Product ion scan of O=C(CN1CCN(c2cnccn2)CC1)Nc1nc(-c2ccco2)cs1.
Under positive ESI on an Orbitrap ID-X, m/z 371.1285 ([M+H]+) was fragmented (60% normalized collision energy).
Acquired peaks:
56.0494 Th, 6 C3H6N+ / 70.0650 Th, 7 C4H8N+ / 80.0493 Th, 2 C5H6N+ / 82.0650 Th, 33 C5H8N+ / 95.0603 Th, 4 C5H7N2+
96.0555 Th, 2 C4H6N3+ / 97.0395 Th, 6 C4H5N2O+ / 98.0837 Th, 7 C5H10N2+ / 120.0556 Th, 7 C6H6N3+ / 122.0712 Th, 68 C6H8N3+
133.0635 Th, 2 C7H7N3+ / 134.0713 Th, 6 C7H8N3+ / 146.0713 Th, 6 C8H8N3+ / 147.0666 Th, 3 C7H7N4+ / 148.0869 Th, 100 C8H10N3+
149.0822 Th, 2 C7H9N4+ / 162.0901 Th, 22 C8H10N4+ / 177.1137 Th, 20 C9H13N4+
